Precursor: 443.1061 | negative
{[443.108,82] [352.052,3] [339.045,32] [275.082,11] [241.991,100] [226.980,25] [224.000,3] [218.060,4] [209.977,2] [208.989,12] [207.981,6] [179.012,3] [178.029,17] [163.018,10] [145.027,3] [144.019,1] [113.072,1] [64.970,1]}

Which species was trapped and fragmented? [M-H]-
Give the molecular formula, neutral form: C20H20F4N2O3S
Q: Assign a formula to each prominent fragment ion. 352.052 C13H12F4N2O3S-, 241.991 C7H4F4NO2S-, 208.989 C7H4F3O2S-, 207.981 C7H3F3O2S-, 163.018 C7H3F4-, 145.027 C7H4F3-
Ring/double-bond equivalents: 10
What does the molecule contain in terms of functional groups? lactam; sulfonamide; benzene ring; trifluoromethyl; aryl fluoride
Canonical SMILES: O=C1CC(CNS(=O)(=O)c2ccc(F)c(C(F)(F)F)c2)CN1CCc1ccccc1
Instrument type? Bruker timsTOF Pro 2
Which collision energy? 40 eV
CCS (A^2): 198.8
